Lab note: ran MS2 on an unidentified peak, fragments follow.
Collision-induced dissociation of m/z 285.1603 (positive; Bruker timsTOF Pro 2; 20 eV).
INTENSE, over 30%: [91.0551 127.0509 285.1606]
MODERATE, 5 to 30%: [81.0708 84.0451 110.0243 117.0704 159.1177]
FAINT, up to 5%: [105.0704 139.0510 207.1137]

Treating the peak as [M+H]+ leaves a neutral of 285.1603 - 1.0073 = 284.1530 Da.
The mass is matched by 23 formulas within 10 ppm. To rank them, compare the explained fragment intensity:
C17H20N2O2 +1.9 ppm, 67%
C14H21FN2O3 -2.1 ppm, 67%
C14H24N2O2S -9.9 ppm, 67%
C8H22FN6O2P +1.5 ppm, 57%
C7H18F2N8O2 +3.3 ppm, 31%
Fragment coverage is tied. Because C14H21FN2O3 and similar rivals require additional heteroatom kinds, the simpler C17H20N2O2 is chosen (+1.9 ppm; RDBE 9).
Peak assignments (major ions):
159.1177 C12H15+, loss of C5H6N2O2
139.0510 C6H7N2O2+, loss of C11H14
127.0509 C5H7N2O2+, loss of C12H14
117.0704 C9H9+, loss of C8H12N2O2
110.0243 C5H4NO2+, loss of C12H17N
91.0551 C7H7+, loss of C10H14N2O2; benzyl/tropylium
84.0451 C4H6NO+, loss of C13H15NO
81.0708 C6H9+, loss of C11H12N2O2
Annotation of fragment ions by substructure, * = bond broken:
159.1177 *CC1CCCC1c1ccccc1
139.0510 *CNC(=O)c1ncc(C)o1
127.0509 *NC(=O)c1ncc(C)o1
117.0704 *CCC(*)c1ccccc1
Here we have 5-methyl-N-[(2-phenylcyclopentyl)methyl]-1,3-oxazole-2-carboxamide, C17H20N2O2, whose SMILES is Cc1cnc(C(=O)NCC2CCCC2c2ccccc2)o1.
